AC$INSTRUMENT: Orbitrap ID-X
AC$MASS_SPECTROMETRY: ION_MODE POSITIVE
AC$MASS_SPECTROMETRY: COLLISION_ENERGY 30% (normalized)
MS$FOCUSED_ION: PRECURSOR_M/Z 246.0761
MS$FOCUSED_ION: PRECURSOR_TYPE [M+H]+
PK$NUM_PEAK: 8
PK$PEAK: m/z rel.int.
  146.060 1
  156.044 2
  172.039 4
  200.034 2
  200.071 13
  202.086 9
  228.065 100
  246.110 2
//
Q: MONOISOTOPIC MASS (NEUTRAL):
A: 245.0688
Q: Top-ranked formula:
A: C13H11NO4
Q: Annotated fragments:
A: 228.065 C13H10NO3+, 202.086 C12H12NO2+, 200.071 C12H10NO2+, 172.039 C10H6NO2+
